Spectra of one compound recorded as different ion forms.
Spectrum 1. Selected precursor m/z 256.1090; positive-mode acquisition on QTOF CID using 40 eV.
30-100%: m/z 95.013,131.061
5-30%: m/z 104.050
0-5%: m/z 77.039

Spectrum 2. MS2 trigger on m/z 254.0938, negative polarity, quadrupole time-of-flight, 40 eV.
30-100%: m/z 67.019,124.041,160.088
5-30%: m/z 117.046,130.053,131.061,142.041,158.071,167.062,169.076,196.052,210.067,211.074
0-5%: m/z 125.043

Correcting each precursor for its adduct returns 255.1017 from 256.1090 as [M+H]+; 255.1011 from 254.0938 as [M-H]-.
formula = C14H13N3O2
fragments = from the [M-H]- precursor, 160.088 C9H10N3-; 131.061 C8H7N2-; 124.041 C6H6NO2-; 117.046 C7H5N2-; 67.019 C4H3O-
smiles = c1occc1C(=O)N(C)Cc1nc2ccccc2[nH]1
